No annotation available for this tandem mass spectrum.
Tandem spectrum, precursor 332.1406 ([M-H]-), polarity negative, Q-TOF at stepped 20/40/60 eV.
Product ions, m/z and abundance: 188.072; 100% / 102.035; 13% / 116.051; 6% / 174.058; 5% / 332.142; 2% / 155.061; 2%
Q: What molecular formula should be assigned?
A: C20H19N3O2
Q: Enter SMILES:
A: CN1CC(C(=O)N(C)Cc2cccc(C#N)c2)c2ccccc2C1=O
Q: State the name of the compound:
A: N-[(3-cyanophenyl)methyl]-N,2-dimethyl-1-oxo-1,2,3,4-tetrahydroisoquinoline-4-carboxamide
